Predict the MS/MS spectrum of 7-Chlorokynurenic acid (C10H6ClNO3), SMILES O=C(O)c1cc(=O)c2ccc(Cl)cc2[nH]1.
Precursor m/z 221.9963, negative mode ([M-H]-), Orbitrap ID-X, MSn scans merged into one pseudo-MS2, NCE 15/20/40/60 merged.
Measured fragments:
114.0347 4 C8H4N-
142.0296 17 C9H4NO-
178.0062 100 C9H5ClNO-
221.9956 8 C10H5ClNO3-
